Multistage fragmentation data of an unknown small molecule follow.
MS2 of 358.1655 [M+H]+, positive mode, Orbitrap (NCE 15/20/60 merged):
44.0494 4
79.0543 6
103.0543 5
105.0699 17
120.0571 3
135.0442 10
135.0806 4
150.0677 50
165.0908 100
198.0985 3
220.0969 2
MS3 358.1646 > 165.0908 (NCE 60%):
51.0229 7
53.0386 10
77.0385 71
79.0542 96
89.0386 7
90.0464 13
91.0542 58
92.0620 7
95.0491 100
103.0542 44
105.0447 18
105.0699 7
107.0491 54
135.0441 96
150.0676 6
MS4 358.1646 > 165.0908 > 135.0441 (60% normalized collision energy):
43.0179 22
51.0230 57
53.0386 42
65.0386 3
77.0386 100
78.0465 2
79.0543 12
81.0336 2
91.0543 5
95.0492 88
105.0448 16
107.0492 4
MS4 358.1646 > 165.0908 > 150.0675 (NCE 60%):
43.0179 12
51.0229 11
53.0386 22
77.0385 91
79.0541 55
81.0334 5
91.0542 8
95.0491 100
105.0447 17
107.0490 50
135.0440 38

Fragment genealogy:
C20H24NO5+ -(C10H11NO3)-> C10H13O2+ -(C2H6)-> C8H7O2+
C20H24NO5+ -(C10H11NO3)-> C10H13O2+ -(CH3)-> C9H10O2+
1. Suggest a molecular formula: C20H23NO5
2. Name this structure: 4-(2-{[1-(2,5-dimethoxyphenyl)ethyl]carbamoyl}ethyl)benzoic acid
3. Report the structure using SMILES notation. COc1ccc(OC)c(C(C)NC(=O)CCc2ccc(C(=O)O)cc2)c1
